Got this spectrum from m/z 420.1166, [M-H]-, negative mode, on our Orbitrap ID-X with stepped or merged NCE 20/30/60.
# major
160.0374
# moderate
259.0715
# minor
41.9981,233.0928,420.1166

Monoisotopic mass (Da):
421.1249
Which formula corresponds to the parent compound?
C20H18F3N3O4
Assign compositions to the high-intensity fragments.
259.0715 C13H11N2O4-, 233.0928 C12H13N2O3-, 160.0374 C7H5F3N-
SMILES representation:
O=C(NCC1CC(=O)N(c2ccc3c(c2)OCO3)C1)Nc1cccc(C(F)(F)F)c1
